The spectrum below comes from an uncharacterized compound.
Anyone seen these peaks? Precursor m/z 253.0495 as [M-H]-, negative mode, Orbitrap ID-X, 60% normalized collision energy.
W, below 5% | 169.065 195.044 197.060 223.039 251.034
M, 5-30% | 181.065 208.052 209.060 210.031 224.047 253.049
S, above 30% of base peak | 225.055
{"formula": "C15H10O4", "name": "Rubiadin", "smiles": "Cc1c(O)cc2c(c1O)C(=O)c1ccccc1C2=O"}
